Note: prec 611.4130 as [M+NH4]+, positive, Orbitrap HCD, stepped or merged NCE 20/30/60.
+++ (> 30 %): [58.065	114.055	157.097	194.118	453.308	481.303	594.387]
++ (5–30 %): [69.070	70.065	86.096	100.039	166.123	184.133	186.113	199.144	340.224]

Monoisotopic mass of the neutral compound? 593.3788
Which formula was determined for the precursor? C30H55N6O7+
Propose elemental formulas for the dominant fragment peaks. 594.387 C30H52N5O7+; 86.096 C5H12N+; 70.065 C4H8N+
Interpret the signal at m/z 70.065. C4H8N+
Neutral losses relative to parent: H3N (ammonia from the adduct) to 594.387
What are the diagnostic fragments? 86.096 = leucine/isoleucine immonium, 70.065 = pyrrolinium (proline/pyrrolidine immonium)
Proposed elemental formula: C30H51N5O7
Total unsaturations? 8
So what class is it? Depsipeptides
Predicted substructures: lactone, lactam, pyrrolidine
Structure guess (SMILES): CCC(C)C1NC(=O)C2CCCN2C(=O)C(CC(C)C)OC(=O)CCNC(=O)C(C)N(C)C(=O)C(C(C)C)N(C)C1=O
Which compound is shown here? Destruxin B
